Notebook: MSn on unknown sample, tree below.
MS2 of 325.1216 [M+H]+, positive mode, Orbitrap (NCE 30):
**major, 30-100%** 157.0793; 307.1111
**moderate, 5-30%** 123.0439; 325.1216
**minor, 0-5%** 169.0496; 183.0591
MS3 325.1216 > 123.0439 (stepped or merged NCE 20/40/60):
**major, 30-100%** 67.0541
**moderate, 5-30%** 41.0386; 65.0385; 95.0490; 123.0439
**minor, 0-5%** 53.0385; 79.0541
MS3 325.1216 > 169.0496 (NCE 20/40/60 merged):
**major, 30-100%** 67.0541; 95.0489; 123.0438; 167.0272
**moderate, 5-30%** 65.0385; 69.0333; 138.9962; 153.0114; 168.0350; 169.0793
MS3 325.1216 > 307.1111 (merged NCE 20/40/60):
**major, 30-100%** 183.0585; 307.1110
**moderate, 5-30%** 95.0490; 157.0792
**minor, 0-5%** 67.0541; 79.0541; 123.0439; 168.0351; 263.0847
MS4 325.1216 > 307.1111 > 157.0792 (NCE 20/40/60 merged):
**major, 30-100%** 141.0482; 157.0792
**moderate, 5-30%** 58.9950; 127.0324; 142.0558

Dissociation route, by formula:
C15H21N2O4S+ -(C8H14N2O2S)-> C7H7O2+
C15H21N2O4S+ -(C7H12N2S)-> C8H9O4+
C15H21N2O4S+ -(H2O)-> C15H19N2O3S+ -(C8H6O3)-> C7H13N2S+
Question: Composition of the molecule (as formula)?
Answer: C15H20N2O4S
Question: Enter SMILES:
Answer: CC(C)(C)c1csc(NC(=O)C2C3CCC(O3)C2C(=O)O)n1
